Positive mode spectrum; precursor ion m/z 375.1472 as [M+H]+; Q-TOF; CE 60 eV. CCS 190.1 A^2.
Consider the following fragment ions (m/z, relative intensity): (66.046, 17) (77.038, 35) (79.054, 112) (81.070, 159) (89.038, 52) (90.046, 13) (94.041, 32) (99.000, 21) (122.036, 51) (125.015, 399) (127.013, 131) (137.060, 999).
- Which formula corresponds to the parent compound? C20H23ClN2O3
- Any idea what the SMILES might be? CCc1oc(C(=O)N2CCN(C(=O)Cc3ccccc3Cl)CC2)cc1C
